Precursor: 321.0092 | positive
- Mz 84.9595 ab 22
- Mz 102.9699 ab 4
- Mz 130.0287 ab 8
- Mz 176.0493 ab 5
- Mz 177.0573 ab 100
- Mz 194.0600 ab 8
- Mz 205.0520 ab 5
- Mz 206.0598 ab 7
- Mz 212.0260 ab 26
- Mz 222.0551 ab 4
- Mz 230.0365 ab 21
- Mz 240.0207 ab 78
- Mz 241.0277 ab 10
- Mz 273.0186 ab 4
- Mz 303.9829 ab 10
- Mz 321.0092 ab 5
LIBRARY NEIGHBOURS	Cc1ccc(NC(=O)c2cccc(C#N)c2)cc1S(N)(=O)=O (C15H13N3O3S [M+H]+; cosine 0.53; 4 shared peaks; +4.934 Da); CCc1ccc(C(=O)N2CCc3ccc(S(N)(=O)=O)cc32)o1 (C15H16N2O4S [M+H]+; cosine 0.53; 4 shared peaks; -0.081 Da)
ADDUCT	[M+H-H2O]+
NEUTRAL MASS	338.0128
FORMULA	C14H11ClN2O4S
GROUPS	lactam; alcohol; sulfonamide; benzene ring; aryl chloride
NAME	chlorthalidone
SMILES	NS(=O)(=O)c1cc(C2(O)NC(=O)c3ccccc32)ccc1Cl
INSTRUMENT	Orbitrap ID-X
COLLISION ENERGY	NCE 45
